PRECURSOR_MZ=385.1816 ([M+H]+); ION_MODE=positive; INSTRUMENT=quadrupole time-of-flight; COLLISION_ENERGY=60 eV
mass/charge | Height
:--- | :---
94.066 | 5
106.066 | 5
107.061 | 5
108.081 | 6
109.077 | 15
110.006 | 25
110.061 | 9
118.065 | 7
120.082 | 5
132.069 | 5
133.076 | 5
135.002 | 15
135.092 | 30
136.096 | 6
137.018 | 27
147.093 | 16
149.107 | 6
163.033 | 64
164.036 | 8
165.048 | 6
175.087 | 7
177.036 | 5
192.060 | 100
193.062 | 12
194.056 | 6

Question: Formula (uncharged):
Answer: C19H24N6OS
Question: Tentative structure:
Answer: c1csc2nc(CC)nc(NCC3CC(=O)N(C)C3c3cnn(C)c3C)c12
